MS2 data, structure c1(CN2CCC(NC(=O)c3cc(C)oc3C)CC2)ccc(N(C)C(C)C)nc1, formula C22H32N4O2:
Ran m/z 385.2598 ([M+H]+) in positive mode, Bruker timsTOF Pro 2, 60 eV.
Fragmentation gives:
78.034  2, 93.058  16, 94.065  23, 105.044  5, 106.052  3, 109.077  10, 121.077  100, 123.045  7, 123.092  4, 148.100  2, 163.123  5
